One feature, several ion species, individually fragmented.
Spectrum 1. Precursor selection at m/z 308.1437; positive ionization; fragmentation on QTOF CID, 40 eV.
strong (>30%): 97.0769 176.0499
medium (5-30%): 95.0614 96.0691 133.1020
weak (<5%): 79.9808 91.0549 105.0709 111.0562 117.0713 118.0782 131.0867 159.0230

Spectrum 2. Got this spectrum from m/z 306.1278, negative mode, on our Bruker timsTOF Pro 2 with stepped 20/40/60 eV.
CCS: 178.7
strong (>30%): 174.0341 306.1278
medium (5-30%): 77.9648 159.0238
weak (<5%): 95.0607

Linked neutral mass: 307.1364 from 308.1437 as [M+H]+; 307.1351 from 306.1278 as [M-H]-
Formula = C15H21N3O2S
Fragments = from the [M-H]- precursor, 174.0341 C5H8N3O2S-, 95.0607 C5H7N2-, 77.9648 NO2S-
Smiles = Cc1cccc(C(C)NS(=O)(=O)c2c(C)cnn2C)c1C
